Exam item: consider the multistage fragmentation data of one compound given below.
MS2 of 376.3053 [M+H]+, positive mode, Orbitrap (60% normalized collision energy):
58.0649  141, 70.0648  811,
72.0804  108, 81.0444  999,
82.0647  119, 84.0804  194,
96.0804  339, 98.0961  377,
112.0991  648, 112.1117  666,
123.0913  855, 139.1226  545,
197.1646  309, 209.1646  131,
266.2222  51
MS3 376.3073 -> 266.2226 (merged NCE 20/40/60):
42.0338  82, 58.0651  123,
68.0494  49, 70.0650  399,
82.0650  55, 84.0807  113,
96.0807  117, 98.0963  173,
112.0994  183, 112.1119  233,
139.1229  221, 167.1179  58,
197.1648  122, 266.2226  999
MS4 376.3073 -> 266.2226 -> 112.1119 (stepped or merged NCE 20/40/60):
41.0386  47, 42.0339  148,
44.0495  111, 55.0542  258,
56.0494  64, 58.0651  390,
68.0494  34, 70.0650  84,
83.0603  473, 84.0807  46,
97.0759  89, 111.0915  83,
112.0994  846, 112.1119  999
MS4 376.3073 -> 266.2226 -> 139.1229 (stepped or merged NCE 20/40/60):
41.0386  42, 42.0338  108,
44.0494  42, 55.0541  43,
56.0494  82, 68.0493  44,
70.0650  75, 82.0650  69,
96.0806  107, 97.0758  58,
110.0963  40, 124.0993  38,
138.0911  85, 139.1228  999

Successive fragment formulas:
C21H38N5O+ -(C6H10N2)-> C15H28N3O+ -(C8H14N2O)-> C7H14N+
C21H38N5O+ -(C6H10N2)-> C15H28N3O+ -(C7H13NO)-> C8H15N2+
FORMULA	C21H37N5O
SMILES	CC(C(=O)N1CCCCCC1)N1CCCN(Cc2nccn2C(C)C)CC1
